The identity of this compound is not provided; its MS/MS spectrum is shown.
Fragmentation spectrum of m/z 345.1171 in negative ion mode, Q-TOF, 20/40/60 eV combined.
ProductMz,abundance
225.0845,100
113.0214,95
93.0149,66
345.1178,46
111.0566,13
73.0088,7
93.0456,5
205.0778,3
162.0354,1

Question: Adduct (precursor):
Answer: [M-H]-
Question: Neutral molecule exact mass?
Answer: 346.1241
Question: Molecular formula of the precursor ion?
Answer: C17H15F2N4O2-
Question: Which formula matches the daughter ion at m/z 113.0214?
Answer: C6H3F2-
Question: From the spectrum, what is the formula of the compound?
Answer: C17H16F2N4O2
Question: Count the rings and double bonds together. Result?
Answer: 11
Question: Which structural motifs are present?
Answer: amide, urea, benzene ring, pyridine, piperazine, aryl fluoride
Question: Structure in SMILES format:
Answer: O=C(Nc1ccncc1)N1CCN(C(=O)c2ccc(F)cc2F)CC1
